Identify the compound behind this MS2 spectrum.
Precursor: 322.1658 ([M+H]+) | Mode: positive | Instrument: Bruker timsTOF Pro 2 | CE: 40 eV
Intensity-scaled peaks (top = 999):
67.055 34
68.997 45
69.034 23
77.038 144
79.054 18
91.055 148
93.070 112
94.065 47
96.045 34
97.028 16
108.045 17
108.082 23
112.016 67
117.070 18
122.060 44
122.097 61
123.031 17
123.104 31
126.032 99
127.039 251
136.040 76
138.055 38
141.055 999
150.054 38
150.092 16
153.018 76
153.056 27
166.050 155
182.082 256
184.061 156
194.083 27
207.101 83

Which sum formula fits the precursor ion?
C17H24NO5+
Which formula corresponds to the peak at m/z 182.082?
C9H12NO3+
To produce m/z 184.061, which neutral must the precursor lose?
C9H14O
Which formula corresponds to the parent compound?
C17H23NO5
Hydrogen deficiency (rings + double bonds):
7
SMILES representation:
CCOC1CC(N(C)C(=O)c2cc(=O)c(OC)co2)C12CCC2
